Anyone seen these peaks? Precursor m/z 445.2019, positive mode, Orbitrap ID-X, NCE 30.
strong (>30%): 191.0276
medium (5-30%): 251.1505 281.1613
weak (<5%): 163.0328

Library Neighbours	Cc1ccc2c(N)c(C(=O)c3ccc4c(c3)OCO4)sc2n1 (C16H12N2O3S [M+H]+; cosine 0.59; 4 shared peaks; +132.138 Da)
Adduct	[M+H]+
Formula	C21H28N6O3S
Precursor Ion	C21H29N6O3S+
Fragments	281.1613 C13H21N4O3+, 251.1505 C12H19N4O2+, 191.0276 C9H7N2OS+
Smiles	CCn1c(C2CCN(C(=O)c3sc(-n4cccc4)nc3C)CC2)nn(CCOC)c1=O
